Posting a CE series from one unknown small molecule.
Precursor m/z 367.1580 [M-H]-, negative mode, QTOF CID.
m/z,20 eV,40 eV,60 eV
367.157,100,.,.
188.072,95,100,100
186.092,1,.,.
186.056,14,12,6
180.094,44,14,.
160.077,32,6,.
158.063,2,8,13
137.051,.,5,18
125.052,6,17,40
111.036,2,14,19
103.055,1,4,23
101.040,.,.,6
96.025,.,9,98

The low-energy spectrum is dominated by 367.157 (C20H20FN4O2-), the high-energy spectrum by 188.072 (C11H10NO2-).
1. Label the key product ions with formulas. 188.072 C11H10NO2-, 186.056 C11H8NO2-, 180.094 C9H11FN3-, 160.077 C10H10NO-, 137.051 C7H6FN2-, 125.052 C6H6FN2-, 111.036 C5H4FN2-, 103.055 C8H7-
2. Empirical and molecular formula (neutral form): C20H21FN4O2
3. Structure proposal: c1ncc(F)cc1N1CCN(C(=O)C2CN(C)C(=O)c3ccccc32)CC1
